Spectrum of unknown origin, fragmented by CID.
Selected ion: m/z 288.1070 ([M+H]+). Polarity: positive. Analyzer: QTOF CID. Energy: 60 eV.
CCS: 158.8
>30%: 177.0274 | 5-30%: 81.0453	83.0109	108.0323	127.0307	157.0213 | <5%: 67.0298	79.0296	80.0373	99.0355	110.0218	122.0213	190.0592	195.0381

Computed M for [M+H]+: 288.1070 - 1.0073 = 287.0997
Of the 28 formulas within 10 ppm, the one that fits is C11H12F3N5O (+1.1 ppm, RDBE 7).
Annotated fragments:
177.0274 C6H4F3N2O+, loss of C5H9N3
157.0213 C6H3F2N2O+, loss of C5H10FN3
83.0109 C2H2F3+, loss of C9H11N5O
81.0453 C4H5N2+, loss of C7H8F3N3O
Result: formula C11H12F3N5O, SMILES CN(Cc1cc[nH]n1)C(=O)c1ccn(CC(F)(F)F)n1
